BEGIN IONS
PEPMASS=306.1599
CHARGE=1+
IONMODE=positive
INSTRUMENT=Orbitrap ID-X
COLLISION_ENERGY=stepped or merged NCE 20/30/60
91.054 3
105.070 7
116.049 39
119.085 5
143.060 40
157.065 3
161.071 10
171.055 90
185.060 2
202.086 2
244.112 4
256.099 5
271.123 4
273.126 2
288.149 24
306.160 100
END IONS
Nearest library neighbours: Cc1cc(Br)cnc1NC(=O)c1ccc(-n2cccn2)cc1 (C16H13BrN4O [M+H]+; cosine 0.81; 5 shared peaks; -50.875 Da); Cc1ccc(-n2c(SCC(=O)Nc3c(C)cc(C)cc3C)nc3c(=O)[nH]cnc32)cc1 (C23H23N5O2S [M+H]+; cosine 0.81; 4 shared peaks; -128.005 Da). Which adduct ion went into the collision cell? [M+H]+. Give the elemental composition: C19H19N3O. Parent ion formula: C19H20N3O+. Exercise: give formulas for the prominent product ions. 288.149 C19H18N3+; 171.055 C10H7N2O+; 143.060 C9H7N2+; 116.049 C8H6N+; 105.070 C8H9+. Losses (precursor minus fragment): H2O (water) to 288.149. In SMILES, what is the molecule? Cc1cc(C)c(NC(=O)c2cc3ccccc3nc2N)c(C)c1.
